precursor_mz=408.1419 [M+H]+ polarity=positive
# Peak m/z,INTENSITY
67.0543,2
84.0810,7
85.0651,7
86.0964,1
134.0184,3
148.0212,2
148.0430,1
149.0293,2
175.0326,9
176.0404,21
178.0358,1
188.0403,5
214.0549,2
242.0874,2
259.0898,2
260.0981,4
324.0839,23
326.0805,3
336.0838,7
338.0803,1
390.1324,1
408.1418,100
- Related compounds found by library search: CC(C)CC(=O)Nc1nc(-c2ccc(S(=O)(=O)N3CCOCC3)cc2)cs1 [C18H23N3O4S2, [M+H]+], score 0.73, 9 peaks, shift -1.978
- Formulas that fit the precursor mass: C13H23Cl2N9O2 (-1.4 ppm), C19H25N3O3S2 (+2.2 ppm), C12H28ClFN5O3PS (+5.7 ppm), C12H30N3O6PS2 (+8.0 ppm); 150 CHNOPSFCl formulas within 10 ppm
- Empirical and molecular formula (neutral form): C19H25N3O3S2
- Diagnostic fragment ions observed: 84.0810 = tetrahydropyridinium (piperidine type)
- Deduced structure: O=S(=O)(c1ccc(-c2csc(NCC3CCCO3)n2)cc1)N1CCCCC1
- Instrument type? Bruker timsTOF Pro 2
- Energy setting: 20/40/60 eV combined
- Collision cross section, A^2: 204.4
